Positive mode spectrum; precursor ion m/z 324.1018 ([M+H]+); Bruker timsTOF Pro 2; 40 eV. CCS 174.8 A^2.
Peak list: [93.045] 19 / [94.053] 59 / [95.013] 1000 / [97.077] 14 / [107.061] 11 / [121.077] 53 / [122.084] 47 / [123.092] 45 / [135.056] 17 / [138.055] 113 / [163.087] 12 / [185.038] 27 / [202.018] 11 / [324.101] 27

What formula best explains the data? C14H17N3O4S. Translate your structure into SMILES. CCn1cc(C2CS(=O)(=O)CCN2C(=O)c2ccco2)cn1. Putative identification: 3-(1-ethyl-1H-pyrazol-4-yl)-4-(furan-2-carbonyl)-1lambda6-thiomorpholine-1,1-dione.
